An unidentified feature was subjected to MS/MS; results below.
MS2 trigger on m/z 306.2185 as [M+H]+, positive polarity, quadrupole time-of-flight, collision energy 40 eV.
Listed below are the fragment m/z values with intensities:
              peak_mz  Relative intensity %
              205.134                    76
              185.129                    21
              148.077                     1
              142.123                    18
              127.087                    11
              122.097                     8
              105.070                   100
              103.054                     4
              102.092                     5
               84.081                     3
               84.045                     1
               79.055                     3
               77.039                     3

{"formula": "C17H27N3O2", "smiles": "CC(CNC(=O)NCCc1ccccc1)N1CCOCC1C"}
